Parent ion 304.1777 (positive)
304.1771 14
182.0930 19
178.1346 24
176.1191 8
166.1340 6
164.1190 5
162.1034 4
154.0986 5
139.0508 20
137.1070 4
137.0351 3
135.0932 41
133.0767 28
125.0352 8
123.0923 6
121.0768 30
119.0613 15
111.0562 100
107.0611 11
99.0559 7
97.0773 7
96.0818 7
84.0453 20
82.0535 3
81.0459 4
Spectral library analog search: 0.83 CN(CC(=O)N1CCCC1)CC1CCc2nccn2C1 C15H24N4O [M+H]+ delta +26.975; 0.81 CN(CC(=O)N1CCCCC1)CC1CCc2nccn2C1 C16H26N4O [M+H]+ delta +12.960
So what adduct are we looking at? [M+H]+
Deduce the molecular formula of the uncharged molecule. C15H21N5O2
What's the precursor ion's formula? C15H22N5O2+
Unsaturation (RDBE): 8
Inferred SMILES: Cc1cc(NC(=O)CN(C)CC2CCc3nccn3C2)no1
Instrument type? Bruker timsTOF Pro 2
CE: 40 eV
Collision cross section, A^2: 167.2
